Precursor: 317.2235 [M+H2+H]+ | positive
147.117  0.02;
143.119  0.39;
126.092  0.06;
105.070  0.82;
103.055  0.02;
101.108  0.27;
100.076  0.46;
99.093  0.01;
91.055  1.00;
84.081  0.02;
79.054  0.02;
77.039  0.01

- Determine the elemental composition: C19H26N2O2
- Which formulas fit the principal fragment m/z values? 126.092 C7H12NO+; 100.076 C5H10NO+; 91.055 C7H7+
- Can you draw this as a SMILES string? Cc1cc(C(=O)N2CCCC(C)C2)ccc1NC(=O)C1CCC1
- Instrument: Bruker timsTOF Pro 2
- Which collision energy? 40 eV
- Collision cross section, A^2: 171.5
